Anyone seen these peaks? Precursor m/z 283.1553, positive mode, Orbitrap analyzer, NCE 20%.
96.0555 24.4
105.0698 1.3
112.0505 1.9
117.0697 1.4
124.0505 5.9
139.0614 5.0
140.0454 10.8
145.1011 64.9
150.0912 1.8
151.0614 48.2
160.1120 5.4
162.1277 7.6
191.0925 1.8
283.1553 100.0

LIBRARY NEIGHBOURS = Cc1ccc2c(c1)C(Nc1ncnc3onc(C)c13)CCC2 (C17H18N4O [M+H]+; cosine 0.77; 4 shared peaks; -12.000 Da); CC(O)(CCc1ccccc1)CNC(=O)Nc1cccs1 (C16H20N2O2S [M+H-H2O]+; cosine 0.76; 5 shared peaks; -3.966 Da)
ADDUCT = [M+H]+
NEUTRAL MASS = 282.1481
FORMULA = C16H18N4O
SMILES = Cc1ccccc1C1CCN(C(=O)c2nccnc2N)C1
